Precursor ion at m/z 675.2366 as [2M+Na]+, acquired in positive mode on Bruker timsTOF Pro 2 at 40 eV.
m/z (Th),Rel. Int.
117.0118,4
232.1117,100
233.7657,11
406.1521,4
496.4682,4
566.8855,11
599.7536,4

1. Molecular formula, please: C16H17F3N2O2
2. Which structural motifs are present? amide, benzene ring, trifluoromethyl
3. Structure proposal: O=C(CNC(=O)C1CC1)NC1CC1c1ccccc1C(F)(F)F
4. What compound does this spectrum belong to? 2-(cyclopropylformamido)-N-{2-[2-(trifluoromethyl)phenyl]cyclopropyl}acetamide
